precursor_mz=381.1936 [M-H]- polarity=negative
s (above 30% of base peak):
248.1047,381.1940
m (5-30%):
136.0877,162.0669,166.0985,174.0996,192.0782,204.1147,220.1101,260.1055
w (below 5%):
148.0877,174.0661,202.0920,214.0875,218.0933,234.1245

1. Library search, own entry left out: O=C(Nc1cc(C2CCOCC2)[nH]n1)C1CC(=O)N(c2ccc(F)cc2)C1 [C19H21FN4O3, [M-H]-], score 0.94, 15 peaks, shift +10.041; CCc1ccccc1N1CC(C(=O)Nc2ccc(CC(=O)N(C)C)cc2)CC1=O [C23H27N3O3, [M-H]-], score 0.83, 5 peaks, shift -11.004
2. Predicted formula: C21H26N4O3
3. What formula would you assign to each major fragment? 260.1055 C13H14N3O3-, 248.1047 C12H14N3O3-, 220.1101 C11H14N3O2-, 204.1147 C11H14N3O-, 192.0782 C9H10N3O2-, 166.0985 C8H12N3O-, 162.0669 C8H8N3O-, 136.0877 C7H10N3-
4. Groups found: amide, lactam, benzene ring, pyrazole
5. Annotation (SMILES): CCc1ccccc1N1CC(C(=O)Nc2cc(C3CCOCC3)[nH]n2)CC1=O
6. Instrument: Bruker timsTOF Pro 2
7. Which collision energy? stepped 20/40/60 eV
8. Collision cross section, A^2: 204.8
